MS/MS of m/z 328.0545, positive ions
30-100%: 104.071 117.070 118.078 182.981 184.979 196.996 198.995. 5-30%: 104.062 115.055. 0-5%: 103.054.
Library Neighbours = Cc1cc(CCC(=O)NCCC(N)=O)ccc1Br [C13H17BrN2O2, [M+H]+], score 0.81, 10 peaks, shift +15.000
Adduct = [M+H]+
Formula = C14H18BrNO3
Fragments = 196.996 C9H10Br+, 182.981 C8H8Br+, 118.078 C9H10+, 117.070 C9H9+, 115.055 C9H7+, 104.071 C4H10NO2+, 104.062 C8H8+
Smiles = COC(=O)C(C)NC(=O)CCc1ccc(Br)c(C)c1
Instrument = Bruker timsTOF Pro 2
Collision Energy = 40 eV
Ccs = 164.2
